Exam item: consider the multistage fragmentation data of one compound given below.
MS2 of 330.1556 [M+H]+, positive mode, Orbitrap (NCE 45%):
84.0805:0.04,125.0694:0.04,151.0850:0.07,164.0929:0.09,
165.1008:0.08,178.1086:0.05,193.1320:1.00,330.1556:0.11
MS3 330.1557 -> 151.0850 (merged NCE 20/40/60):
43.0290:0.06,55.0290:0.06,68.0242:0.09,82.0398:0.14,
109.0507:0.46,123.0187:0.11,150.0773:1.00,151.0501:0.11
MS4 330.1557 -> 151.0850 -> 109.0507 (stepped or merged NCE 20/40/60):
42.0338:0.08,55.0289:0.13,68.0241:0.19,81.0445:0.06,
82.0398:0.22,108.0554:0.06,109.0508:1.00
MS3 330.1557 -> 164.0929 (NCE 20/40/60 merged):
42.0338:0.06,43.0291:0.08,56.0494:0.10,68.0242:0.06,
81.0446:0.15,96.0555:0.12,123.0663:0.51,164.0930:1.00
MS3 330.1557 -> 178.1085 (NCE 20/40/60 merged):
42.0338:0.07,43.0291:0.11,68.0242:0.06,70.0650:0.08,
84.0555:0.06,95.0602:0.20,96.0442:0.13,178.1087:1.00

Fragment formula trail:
C16H20N5O3+ -(C10H11O3)-> C6H9N5+ -(C2H4N)-> C4H5N4+
C16H20N5O3+ -(C9H10O3)-> C7H10N5+
C16H20N5O3+ -(C8H8O3)-> C8H12N5+
Which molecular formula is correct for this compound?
C16H19N5O3
Structural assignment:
Nc1nc(COc2ccc3c(c2)OCO3)nc(N2CCCCC2)n1
